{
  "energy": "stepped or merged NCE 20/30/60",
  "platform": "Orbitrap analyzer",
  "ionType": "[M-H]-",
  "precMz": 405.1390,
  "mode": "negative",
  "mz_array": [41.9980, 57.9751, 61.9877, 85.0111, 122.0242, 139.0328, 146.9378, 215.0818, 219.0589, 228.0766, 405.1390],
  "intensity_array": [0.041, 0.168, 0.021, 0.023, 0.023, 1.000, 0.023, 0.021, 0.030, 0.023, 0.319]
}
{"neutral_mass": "406.1463", "candidate_formulas": "C22H22N4O2S (-0.2 ppm), C14H23F5N4O2S (+0.2 ppm), C18H31Cl2F3S (-3.2 ppm); 80 CHNOPSFCl formulas within 5 ppm", "formula": "C22H22N4O2S", "fragments": "139.0328 C6H7N2S-; 41.9980 CNO-", "diagnostic_ions": "41.9980 = cyanate", "groups": "amide; thioether; benzene ring; indole; furan; pyrimidine", "smiles": "Cc1cc(C)nc(SCc2ccc(C(=O)NCCc3c[nH]c4ccccc34)o2)n1"}
